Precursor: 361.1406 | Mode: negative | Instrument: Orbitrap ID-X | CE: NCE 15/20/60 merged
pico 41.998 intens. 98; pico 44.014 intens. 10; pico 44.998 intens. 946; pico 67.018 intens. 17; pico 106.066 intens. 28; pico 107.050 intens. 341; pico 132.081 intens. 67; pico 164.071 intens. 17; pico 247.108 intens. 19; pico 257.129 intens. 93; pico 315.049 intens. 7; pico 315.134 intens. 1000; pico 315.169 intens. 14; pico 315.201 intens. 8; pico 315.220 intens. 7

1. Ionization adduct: [M+HCOO]-
2. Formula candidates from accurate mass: C17H20N2O4 (+0.3 ppm), C17H26ClFS (-1.2 ppm), C14H21FN2O5 (-3.3 ppm), C11H21N6O3P (+3.5 ppm); 23 CHNOPSFCl formulas within 5 ppm
3. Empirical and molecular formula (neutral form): C17H20N2O4
4. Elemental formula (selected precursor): C18H21N2O6-
5. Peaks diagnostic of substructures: 41.998 = cyanate
6. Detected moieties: amide; benzene ring; furan
7. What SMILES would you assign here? Cc1ccccc1OCC(=O)NCCCNC(=O)c1ccco1
